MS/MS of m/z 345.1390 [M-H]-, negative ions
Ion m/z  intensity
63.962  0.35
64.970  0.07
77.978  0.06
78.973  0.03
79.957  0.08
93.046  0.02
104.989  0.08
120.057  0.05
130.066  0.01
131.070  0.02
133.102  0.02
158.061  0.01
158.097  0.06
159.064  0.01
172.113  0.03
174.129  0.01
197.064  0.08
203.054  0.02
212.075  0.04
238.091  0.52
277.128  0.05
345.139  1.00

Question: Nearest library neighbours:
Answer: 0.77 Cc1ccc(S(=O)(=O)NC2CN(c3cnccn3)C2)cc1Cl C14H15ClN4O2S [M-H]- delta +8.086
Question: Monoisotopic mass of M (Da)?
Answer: 346.1463
Question: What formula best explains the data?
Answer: C17H22N4O2S
Question: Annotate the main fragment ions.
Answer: 238.091 C12H16NO2S-; 212.075 C10H14NO2S-; 197.064 C10H13O2S-; 120.057 C6H6N3-; 104.989 C2H3NO2S-; 77.978 CH2O2S-; 64.970 HO2S-; 63.962 O2S-
Question: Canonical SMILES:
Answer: c1(C)c(C)cc(C)c(C)c1S(=O)(=O)NC1CN(c2cnccn2)C1
Question: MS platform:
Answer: Orbitrap ID-X
Question: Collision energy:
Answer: stepped or merged NCE 20/45/60
